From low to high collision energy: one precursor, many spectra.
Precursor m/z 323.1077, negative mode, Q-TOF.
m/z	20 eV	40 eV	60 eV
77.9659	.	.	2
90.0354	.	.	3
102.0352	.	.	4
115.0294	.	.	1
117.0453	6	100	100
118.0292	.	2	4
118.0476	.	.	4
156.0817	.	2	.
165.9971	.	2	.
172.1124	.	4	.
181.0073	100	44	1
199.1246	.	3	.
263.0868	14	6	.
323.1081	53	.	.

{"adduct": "[M-H]-", "fragments": "263.0868 C13H15N2O2S-, 181.0073 C7H5N2O2S-", "formula": "C15H20N2O4S", "smiles": "N#Cc1ccc(S(=O)(=O)NC(CC(=O)O)CC(C)(C)C)cc1", "name": "3-(4-cyanobenzenesulfonamido)-5,5-dimethylhexanoic acid"}
